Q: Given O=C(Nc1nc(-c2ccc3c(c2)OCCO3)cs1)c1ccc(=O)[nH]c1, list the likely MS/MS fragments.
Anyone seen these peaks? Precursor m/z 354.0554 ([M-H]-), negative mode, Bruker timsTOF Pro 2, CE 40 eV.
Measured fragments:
strong (>30%): 94.0296 162.0305 177.0133 205.0079 233.0392 298.0293
medium (5-30%): 119.0246 146.0250 202.9909 255.0243 326.0233
weak (<5%): 354.0533
